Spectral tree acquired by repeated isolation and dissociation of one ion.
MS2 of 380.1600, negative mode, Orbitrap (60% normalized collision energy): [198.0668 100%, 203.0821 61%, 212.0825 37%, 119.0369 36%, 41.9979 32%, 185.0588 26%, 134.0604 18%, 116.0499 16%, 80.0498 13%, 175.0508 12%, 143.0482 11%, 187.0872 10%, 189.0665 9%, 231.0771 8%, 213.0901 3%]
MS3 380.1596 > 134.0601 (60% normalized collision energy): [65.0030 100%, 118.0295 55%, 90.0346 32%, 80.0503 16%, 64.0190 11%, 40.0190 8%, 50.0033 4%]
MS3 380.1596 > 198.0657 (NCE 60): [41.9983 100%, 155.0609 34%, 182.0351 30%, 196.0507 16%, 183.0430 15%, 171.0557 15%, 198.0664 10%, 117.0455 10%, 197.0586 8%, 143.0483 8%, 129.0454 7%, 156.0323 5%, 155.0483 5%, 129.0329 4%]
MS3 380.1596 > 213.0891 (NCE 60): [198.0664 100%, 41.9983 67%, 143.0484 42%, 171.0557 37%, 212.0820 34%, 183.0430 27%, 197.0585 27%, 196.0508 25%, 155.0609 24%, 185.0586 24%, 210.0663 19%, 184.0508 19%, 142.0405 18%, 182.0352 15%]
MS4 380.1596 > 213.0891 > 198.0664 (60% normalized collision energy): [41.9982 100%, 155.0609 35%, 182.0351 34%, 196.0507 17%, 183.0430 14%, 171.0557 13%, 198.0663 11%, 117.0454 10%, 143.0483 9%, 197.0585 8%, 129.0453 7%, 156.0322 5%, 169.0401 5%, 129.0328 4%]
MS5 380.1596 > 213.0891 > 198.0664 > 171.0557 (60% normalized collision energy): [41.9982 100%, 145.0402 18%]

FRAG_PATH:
C21H22N3O4- -(C13H14N2O3)-> C8H8NO-
C21H22N3O4- -(C10H14O3)-> C11H8N3O-
Adduct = [M-H]-
Formula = C21H23N3O4
Smiles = COC(=O)C(Cc1ccccc1)NC(=O)c1cc(C(C)C)nc2onc(C)c12
Name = EiM08-20111
